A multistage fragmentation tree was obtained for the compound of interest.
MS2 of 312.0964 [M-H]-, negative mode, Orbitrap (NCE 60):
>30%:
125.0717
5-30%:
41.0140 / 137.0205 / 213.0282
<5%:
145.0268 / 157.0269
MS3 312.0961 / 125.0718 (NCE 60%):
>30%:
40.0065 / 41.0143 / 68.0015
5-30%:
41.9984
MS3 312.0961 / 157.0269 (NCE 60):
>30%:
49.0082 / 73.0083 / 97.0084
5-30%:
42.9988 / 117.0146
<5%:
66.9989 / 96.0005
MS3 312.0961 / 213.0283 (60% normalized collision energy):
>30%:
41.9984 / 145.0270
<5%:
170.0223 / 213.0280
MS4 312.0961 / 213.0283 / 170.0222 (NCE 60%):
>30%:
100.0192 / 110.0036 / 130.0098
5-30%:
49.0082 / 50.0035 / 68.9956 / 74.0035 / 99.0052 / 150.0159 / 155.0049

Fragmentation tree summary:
C14H13F3N3O2-, minus C5H9NO gives C9H4F3N2O-, minus CHNO gives C8H3F3N-
{"formula": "C14H14F3N3O2", "smiles": "c1(-c2ccc(C(F)(F)F)cc2)nnc(NC(=O)CCCC)o1"}
